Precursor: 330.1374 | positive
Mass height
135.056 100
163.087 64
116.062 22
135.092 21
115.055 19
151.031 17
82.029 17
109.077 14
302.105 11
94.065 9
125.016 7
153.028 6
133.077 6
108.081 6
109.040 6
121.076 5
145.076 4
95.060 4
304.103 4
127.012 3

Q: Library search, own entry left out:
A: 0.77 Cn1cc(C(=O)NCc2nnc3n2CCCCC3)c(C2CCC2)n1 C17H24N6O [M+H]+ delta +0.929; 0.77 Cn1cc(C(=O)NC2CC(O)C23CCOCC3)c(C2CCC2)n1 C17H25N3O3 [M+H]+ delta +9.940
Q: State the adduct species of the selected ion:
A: [M+H]+
Q: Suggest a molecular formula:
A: C18H20ClN3O
Q: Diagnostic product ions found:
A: 125.016 = chlorobenzyl
Q: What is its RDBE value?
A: 10
Q: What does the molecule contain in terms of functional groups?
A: amide; benzene ring; pyrazole; aryl chloride
Q: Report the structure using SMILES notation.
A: Cn1cc(C(=O)NC2CC2c2ccc(Cl)cc2)c(C2CCC2)n1
Q: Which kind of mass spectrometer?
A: Bruker timsTOF Pro 2
Q: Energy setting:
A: 40 eV
Q: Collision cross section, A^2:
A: 183.9
